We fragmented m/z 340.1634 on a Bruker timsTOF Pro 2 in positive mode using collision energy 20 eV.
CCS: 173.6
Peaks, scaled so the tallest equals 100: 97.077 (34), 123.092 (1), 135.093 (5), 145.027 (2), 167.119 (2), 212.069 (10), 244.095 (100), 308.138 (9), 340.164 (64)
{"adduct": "[M+H]+", "formula": "C17H20F3N3O", "smiles": "COC1CC(c2nc(C)c(C)[nH]2)N(Cc2cc(F)c(F)cc2F)C1"}
